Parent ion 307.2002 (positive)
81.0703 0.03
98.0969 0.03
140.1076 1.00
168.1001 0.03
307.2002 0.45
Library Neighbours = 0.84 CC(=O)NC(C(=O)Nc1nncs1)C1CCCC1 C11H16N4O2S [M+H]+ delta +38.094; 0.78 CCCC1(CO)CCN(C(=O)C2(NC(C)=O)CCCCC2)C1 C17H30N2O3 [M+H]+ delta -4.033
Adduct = [M+H]+
Formula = C15H25F3N2O
Smiles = CC(=O)NC1CCC(NC2CCC(C(F)(F)F)CC2)CC1
Instrument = Bruker timsTOF Pro 2
Collision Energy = 20 eV
Ccs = 178.2
